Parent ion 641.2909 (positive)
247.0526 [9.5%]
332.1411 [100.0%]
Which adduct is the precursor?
[2M+Na]+
Which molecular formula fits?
C15H23N3O2S
Which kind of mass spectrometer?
Bruker timsTOF Pro 2
CE:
40 eV
CCS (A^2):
259.1
